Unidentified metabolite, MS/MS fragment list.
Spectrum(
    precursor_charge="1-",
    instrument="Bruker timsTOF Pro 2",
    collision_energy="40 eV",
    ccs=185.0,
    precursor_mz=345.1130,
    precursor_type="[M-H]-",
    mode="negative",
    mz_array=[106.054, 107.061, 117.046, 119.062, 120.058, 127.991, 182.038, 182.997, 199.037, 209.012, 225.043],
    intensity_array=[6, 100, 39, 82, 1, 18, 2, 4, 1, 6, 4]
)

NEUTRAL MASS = 346.1197
PRECURSOR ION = C17H18ClN4O2-
FORMULA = C17H19ClN4O2
SMILES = c1c(C(=O)N2CCCC2c2ncc[nH]2)cnc(OCC2CC2)c1Cl
NAME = 3-chloro-2-(cyclopropylmethoxy)-5-[2-(1H-imidazol-2-yl)pyrrolidine-1-carbonyl]pyridine
